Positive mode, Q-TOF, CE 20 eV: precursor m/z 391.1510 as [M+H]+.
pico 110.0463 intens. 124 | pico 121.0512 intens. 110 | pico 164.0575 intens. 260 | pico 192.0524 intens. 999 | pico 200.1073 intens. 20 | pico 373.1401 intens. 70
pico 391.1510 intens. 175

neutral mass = 390.1440
candidate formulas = C20H18N6O3 (-0.8 ppm), C16H22F3N4O2P (+1.2 ppm), C17H27FN2O3S2 (-2.5 ppm), C10H21F3N8O3S (+7.1 ppm), C31H18 (+7.4 ppm); 136 CHNOPSFCl formulas within 10 ppm
formula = C20H18N6O3
precursor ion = C20H19N6O3+
smiles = O=C(CCc1nc(-c2nnc[nH]2)no1)Nc1cccc(Oc2cccc(C)c2)c1
name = N-[3-(3-methylphenoxy)phenyl]-3-[3-(4H-1,2,4-triazol-3-yl)-1,2,4-oxadiazol-5-yl]propanamide
